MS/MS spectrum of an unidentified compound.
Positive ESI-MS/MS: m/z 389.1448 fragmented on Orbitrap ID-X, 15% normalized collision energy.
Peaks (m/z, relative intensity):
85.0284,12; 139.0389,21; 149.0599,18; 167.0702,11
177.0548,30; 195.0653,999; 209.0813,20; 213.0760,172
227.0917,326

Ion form [M+H]+; neutral M computed as 389.1448 - 1.0073 = 388.1375.
66 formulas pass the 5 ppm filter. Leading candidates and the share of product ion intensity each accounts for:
C18H28O5S2 -0.8 ppm, 100%
C17H24O10 +1.5 ppm, 100%
C18H20N4O6 -2.0 ppm, 100%
Fragment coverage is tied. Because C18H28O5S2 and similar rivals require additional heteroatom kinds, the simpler C17H24O10 is chosen (+1.5 ppm; RDBE 6).
Going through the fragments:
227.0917 C11H15O5+, loss of an anhydrohexose (C6H10O5)
213.0760 C10H13O5+, loss of C7H12O5
195.0653 C10H11O4+, loss of C7H14O6
177.0548 C10H9O3+, loss of C7H16O7
Parts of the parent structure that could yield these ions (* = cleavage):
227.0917 *OC1OC=C(C(=O)OC)C2C(=O)CC(C)C12
177.0548 *C(=O)C1=COC(*)C2C(C)CC(=O)C12
These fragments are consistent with Verbenalin, C17H24O10 (OCC1OC(OC2OC=C(C(=O)OC)C3C(=O)CC(C)C23)C(O)C(O)C1O).
NPClassifier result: Terpenoids; Monoterpenoids
Typical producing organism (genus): Verbena
